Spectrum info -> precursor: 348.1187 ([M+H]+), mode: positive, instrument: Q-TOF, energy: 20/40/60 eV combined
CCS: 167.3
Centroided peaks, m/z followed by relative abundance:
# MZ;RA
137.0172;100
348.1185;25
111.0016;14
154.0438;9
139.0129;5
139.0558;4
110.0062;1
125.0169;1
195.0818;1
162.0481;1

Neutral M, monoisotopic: 347.1104. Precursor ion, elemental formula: C17H19FN3O2S+. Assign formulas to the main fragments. 154.0438 C6H8N3S+; 139.0558 C8H8FO+; 137.0172 C6H5N2S+. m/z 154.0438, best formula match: C6H8N3S+. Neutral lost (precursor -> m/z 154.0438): C11H11FO2. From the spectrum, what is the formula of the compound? C17H18FN3O2S. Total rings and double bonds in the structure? 10. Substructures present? amide; methoxy; benzene ring; imidazole; thiazole; aryl fluoride. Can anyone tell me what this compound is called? 4-(3-fluoro-4-methoxyphenyl)-N-({imidazo[2,1-b][1,3]thiazol-6-yl}methyl)butanamide. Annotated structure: s1ccn2cc(CNC(=O)CCCc3ccc(OC)c(F)c3)nc12.
